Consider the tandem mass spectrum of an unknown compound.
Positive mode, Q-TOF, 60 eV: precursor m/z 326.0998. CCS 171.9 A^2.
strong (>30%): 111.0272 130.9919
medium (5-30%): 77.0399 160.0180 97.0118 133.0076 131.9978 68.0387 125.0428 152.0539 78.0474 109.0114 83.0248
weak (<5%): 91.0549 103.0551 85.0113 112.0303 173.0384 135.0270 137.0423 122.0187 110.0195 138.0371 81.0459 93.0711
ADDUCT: [M+H]+
FORMULA: C14H19N3O2S2
SMILES: CC1c2ccsc2CCN1S(=O)(=O)c1cnn(C(C)C)c1
